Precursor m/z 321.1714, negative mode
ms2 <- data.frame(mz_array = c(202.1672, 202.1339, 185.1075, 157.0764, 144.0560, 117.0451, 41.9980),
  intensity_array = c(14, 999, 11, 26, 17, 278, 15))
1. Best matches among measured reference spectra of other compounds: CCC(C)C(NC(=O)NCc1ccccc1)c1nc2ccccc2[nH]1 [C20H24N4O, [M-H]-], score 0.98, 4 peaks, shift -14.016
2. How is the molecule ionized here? [M-H]-
3. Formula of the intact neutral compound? C19H22N4O
4. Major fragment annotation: 202.1339 C12H16N3-, 117.0451 C7H5N2-
5. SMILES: CCC(C)C(NC(=O)Nc1ccccc1)c1nc2ccccc2[nH]1
6. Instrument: Orbitrap ID-X
7. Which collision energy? NCE 60%
